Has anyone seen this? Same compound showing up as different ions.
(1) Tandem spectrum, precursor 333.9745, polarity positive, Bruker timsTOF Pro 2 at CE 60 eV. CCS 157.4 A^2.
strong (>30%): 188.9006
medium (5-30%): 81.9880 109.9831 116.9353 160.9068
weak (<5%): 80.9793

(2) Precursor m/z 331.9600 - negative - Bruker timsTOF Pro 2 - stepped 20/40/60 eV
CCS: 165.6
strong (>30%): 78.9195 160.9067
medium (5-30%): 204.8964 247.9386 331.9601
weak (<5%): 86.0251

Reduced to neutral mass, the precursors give 332.9672 from 333.9745 as [M+H]+, 332.9673 from 331.9600 as [M-H]-.
Q: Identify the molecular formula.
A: C11H12BrNO4S
Q: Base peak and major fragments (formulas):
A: from the [M+H]+ precursor, 188.9006 C5H2BrOS+; 160.9068 C4H2BrS+; 109.9831 C5H2OS+; 81.9880 C4H2S+
Q: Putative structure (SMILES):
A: O=C(O)CC1CN(C(=O)c2sccc2Br)CCO1
